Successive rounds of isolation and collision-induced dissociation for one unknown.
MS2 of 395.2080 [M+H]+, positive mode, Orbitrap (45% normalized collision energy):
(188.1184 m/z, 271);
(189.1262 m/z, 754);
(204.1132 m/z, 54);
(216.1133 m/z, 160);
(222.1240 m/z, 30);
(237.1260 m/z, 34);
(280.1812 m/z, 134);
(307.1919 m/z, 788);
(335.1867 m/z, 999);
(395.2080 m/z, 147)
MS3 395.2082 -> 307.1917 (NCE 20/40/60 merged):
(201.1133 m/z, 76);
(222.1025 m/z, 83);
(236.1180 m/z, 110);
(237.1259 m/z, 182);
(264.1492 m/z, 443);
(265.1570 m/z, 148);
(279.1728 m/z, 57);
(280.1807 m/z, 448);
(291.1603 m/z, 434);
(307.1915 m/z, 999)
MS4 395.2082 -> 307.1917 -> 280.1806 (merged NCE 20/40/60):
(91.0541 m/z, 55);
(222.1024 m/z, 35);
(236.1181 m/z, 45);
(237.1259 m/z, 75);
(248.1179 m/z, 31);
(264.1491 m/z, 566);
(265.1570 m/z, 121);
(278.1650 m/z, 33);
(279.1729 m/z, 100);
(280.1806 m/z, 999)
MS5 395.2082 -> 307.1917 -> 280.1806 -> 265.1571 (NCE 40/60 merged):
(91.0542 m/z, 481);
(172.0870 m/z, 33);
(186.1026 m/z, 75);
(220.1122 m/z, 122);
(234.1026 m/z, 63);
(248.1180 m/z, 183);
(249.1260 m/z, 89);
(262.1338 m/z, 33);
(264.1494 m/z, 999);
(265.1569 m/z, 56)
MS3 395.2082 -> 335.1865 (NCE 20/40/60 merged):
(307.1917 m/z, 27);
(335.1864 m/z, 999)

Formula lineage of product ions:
C22H27N4O3+ -(C3H4O3)-> C19H23N4+ -(CHN)-> C18H22N3+ -(CH3)-> C17H19N3+
C22H27N4O3+ -(C2H4O2)-> C20H23N4O+
{"formula": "C22H26N4O3", "smiles": "COC(=O)C(Cc1ccccc1)NC(=O)c1cc(C(C)C)nc2c1c(C)nn2C", "name": "EiM08-20278"}
